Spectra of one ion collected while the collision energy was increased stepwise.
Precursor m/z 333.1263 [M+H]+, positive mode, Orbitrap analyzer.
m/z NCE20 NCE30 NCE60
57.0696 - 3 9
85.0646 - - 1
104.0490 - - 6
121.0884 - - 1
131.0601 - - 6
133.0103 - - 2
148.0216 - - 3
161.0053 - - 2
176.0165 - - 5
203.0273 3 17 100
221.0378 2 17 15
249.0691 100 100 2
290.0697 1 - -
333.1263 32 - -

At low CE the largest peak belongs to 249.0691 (C12H13N2O2S+); by high CE, 203.0273 (C10H7N2OS+) is largest.
- Top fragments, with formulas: 249.0691 C12H13N2O2S+, 221.0378 C10H9N2O2S+, 203.0273 C10H7N2OS+
- Deduce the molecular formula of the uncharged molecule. C17H20N2O3S
- Predicted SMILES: CCCCC(=O)Nc1nc(-c2ccccc2)c(C(=O)OCC)s1
